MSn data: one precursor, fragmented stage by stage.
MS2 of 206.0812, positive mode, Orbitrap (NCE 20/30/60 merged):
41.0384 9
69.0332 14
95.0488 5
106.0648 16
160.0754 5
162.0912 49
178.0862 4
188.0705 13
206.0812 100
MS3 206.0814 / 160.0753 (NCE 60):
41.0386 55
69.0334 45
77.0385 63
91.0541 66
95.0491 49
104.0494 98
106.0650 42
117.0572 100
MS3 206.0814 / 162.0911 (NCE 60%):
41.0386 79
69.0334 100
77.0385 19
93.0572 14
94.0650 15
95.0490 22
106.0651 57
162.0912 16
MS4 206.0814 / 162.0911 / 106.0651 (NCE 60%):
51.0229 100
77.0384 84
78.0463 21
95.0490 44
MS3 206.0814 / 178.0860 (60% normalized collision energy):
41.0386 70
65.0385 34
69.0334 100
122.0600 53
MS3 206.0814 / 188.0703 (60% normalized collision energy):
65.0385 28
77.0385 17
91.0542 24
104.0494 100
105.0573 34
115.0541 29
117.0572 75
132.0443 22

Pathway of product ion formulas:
C11H12NO3+, minus CH2O2 gives C10H10NO+
C11H12NO3+, minus CO2 gives C10H12NO+, minus C3H4O gives C7H8N+
C11H12NO3+, minus CO gives C10H12NO2+
C11H12NO3+, minus H2O gives C11H10NO2+
1. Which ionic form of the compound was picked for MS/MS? [M+H]+
2. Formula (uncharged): C11H11NO3
3. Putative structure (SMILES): O=C(O)c1ccc(N2CCCC2=O)cc1
